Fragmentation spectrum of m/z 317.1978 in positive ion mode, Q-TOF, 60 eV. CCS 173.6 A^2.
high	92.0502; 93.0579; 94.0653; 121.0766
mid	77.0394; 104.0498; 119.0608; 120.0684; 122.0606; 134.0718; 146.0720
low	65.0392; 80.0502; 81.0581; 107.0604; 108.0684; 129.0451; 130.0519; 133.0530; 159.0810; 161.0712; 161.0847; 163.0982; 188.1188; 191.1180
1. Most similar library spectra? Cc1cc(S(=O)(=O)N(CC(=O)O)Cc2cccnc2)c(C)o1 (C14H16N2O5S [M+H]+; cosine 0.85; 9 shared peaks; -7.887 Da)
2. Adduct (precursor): [M+H]+
3. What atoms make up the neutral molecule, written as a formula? C17H24N4O2
4. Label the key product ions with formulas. 121.0766 C7H9N2+, 94.0653 C6H8N+, 93.0579 C6H7N+
5. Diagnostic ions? 77.0394 = phenyl
6. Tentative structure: CCCC(=O)Nc1cccc(NCc2noc(CC(C)C)n2)c1
